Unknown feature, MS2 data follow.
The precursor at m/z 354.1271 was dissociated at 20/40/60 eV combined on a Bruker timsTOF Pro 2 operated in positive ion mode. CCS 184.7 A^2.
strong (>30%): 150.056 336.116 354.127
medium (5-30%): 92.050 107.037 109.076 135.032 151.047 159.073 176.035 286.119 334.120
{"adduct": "[M+H]+", "neutral_mass": "353.1187", "formula": "C16H17F2N3O4", "rdbe": "9", "groups": "carboxylic acid; amide; methoxy; benzene ring; pyrazole", "smiles": "c1c(NC(=O)Cc2c(C)nn(C(F)F)c2C)ccc(C(=O)O)c1OC", "name": "4-{2-[1-(difluoromethyl)-3,5-dimethyl-1H-pyrazol-4-yl]acetamido}-2-methoxybenzoic acid"}
